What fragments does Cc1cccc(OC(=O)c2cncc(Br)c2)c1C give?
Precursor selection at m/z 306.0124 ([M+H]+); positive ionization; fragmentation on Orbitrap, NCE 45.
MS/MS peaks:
strong [> 30 %] at m/z 183.939, 156.952, 306.013, 188.941, 173.955.
medium [5–30 %] at m/z 155.944.
